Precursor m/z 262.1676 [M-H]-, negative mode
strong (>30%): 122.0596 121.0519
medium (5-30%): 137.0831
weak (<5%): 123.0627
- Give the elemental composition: C13H21N5O
- RDBE: 6
- Functional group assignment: urea; pyrimidine
- Best-matching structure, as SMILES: CC(NC(=O)Nc1cnc(N(C)C)nc1)C1CCC1
- What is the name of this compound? 3-(1-cyclobutylethyl)-1-[2-(dimethylamino)pyrimidin-5-yl]urea
- Which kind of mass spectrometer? Bruker timsTOF Pro 2
- Collision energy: 60 eV
- Collision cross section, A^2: 171.7
